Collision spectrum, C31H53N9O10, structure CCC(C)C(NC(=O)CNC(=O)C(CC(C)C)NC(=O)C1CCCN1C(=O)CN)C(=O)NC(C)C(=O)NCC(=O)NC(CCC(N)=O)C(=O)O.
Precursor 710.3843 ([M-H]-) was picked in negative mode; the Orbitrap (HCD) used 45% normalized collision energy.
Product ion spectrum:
145.062 1.00 <C5H9N2O3->
283.177 0.86
229.130 0.67 <C9H17N4O3->
342.213 0.63
127.051 0.55 <C5H7N2O2->
186.125 0.52 <C8H16N3O2->
226.156 0.50 <C11H20N3O2->
151.088 0.39 <C8H11N2O->
184.073 0.39 <C7H10N3O3->
453.282 0.39
281.198 0.37 <C14H25N4O2->
399.235 0.35
